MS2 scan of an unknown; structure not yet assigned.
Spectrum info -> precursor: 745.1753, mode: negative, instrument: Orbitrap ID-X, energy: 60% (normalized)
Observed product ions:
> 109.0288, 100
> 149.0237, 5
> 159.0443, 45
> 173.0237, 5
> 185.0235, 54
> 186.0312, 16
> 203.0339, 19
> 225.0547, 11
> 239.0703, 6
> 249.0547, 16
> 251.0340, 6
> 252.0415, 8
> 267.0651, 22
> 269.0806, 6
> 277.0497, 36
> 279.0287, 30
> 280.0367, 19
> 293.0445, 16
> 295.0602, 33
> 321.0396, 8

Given [M-H]-, one obtains M = 745.1753 + 1.0073 = 746.1826 Da.
919 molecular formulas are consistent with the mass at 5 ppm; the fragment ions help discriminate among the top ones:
C39H36Cl2F4O6 +0.1 ppm, 100%
C32H39ClO18 +0.1 ppm, 100%
C38H34O16 -2.8 ppm, 100%
Tied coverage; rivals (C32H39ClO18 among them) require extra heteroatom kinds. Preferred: C38H34O16, -2.8 ppm, RDBE 22.
Peak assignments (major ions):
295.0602 C17H11O5-, loss of C21H22O11
280.0367 C16H8O5-, loss of C22H25O11
279.0287 C16H7O5-, loss of C22H26O11
277.0497 C17H9O4-, loss of C21H24O12
267.0651 C16H11O4-, loss of C22H22O12
203.0339 C11H7O4-, loss of C27H26O12
185.0235 C11H5O3-, loss of C27H28O13
159.0443 C10H7O2-, loss of C28H26O14
109.0288 C6H5O2-, loss of C32H28O14
Which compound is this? Dimethyl lithospermate B, C38H34O16, SMILES Oc1cc(C2Oc3c(O)ccc(C=CC(=O)OC(Cc4ccc(O)c(O)c4)C(=O)OC)c3C2C(=O)OC(Cc2ccc(O)c(O)c2)C(=O)OC)ccc1O.
NP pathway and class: Shikimates and Phenylpropanoids; Lignans; Neolignans
Known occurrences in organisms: Salvia przewalskii, Cynoglossum stylosum
